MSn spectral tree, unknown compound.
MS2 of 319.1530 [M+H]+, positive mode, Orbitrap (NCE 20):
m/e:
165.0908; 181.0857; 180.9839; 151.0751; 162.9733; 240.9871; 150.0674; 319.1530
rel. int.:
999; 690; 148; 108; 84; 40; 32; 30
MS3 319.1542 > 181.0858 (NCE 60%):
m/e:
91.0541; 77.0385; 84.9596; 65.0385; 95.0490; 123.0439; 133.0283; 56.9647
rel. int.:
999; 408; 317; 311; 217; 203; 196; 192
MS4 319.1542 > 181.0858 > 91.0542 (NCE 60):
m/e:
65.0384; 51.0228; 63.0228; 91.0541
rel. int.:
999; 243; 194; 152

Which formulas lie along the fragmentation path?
C18H23O5+ -(C8H10O2)-> C10H13O3+ -(C3H6O3)-> C7H7+
{"formula": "C18H22O5", "class": "Stilbenes", "smiles": "COc1ccc(CCc2cc(OC)c(O)c(OC)c2)cc1OC", "name": "Chrysotoxine"}
